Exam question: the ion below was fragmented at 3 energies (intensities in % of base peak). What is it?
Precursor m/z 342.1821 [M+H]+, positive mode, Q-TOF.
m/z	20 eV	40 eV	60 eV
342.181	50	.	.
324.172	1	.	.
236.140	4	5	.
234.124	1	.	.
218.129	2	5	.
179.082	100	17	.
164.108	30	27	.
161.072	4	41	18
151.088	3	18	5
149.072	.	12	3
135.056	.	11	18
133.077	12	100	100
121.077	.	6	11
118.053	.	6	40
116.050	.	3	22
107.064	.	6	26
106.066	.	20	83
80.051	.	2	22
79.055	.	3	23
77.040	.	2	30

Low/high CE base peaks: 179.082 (C9H11N2O2+) / 133.077 (C8H9N2+).
What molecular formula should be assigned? C19H23N3O3. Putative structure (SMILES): CC1CN(C(=O)c2c[nH]nc2C2CCOCC2)Cc2ccccc2O1. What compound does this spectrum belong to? 2-methyl-4-[3-(oxan-4-yl)-1H-pyrazole-4-carbonyl]-2,3,4,5-tetrahydro-1,4-benzoxazepine.
